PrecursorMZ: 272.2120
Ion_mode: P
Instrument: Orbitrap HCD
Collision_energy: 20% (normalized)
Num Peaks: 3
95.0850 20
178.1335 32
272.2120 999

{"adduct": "[M+H]+", "neutral_mass": "271.2048", "formula": "C17H25N3", "smiles": "C1(N2CCN(c3ccc(N)cc3)CC2)CC2CCC1C2"}
